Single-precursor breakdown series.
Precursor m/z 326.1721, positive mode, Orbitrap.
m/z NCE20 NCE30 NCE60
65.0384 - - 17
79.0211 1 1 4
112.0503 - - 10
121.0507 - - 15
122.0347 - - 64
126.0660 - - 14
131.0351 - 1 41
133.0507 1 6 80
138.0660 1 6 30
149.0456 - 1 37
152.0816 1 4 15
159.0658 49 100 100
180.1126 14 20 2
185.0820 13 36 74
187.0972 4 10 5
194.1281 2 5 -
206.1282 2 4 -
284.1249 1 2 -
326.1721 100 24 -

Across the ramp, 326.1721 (C16H20N7O+) is the base peak at the low end and 159.0658 (C8H7N4+) at the high end.
- Identify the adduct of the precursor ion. [M+H]+
- Best-fit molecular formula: C16H19N7O
- Predicted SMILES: c1cnc(N2CCC(c3nn(C)c(=O)n3C3CC3)CC2)nc1C#N
- Which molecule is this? 2-[4-(4-cyclopropyl-1-methyl-5-oxo-4,5-dihydro-1H-1,2,4-triazol-3-yl)piperidin-1-yl]pyrimidine-4-carbonitrile
